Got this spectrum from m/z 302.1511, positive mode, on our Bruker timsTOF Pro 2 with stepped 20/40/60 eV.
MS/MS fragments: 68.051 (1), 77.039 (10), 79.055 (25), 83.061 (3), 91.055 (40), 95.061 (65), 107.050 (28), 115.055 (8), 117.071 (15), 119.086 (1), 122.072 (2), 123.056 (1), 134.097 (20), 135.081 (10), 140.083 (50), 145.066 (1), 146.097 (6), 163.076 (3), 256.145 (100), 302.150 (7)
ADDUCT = [M+H]+
FORMULA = C16H19N3O3
SMILES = CCC(NC(=O)Cn1cc(C)cn1)(C(=O)O)c1ccccc1
